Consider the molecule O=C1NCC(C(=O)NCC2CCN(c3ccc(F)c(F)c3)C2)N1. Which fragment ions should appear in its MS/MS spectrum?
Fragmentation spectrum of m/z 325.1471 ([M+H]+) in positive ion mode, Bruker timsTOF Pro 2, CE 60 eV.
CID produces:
142.0470; 100 <C7H6F2N+>
194.0786; 55 <C11H10F2N+>
85.0403; 38 <C3H5N2O+>
140.0311; 37 <C7H4F2N+>
114.0286; 33 <C3H4N3O2+>
196.0940; 26 <C11H12F2N+>
113.0201; 23 <C6H3F2+>
166.0470; 14 <C9H6F2N+>
168.0621; 13 <C9H8F2N+>
154.0470; 11 <C8H6F2N+>
180.0615; 10 <C10H8F2N+>
153.0387; 9
179.0547; 9
181.0706; 7 <C7H9N4O2+>
95.0302; 5
127.0352; 5 <C7H5F2+>
141.0266; 5
148.0562; 4 <C9H7FN+>
182.0779; 4 <C10H10F2N+>
192.0629; 4 <C11H8F2N+>
Ion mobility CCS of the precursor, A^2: 174.1
